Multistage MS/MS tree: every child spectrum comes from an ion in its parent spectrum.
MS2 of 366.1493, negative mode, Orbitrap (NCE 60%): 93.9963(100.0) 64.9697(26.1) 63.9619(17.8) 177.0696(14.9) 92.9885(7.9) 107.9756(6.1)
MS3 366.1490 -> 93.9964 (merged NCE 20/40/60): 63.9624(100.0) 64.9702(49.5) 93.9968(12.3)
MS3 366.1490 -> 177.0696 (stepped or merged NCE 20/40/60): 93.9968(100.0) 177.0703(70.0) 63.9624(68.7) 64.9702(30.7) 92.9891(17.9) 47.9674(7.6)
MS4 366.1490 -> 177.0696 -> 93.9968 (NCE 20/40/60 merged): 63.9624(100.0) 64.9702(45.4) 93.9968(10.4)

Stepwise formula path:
C17H24N3O4S- -(C16H20N2O2)-> CH4NO2S-
C17H24N3O4S- -(C11H11NO2)-> C6H13N2O2S- -(C5H9N)-> CH4NO2S-
adduct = [M-H]-
formula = C17H25N3O4S
smiles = CNS(=O)(=O)C1CCN(C(=O)NC2COc3c(C)cccc3C2)CC1
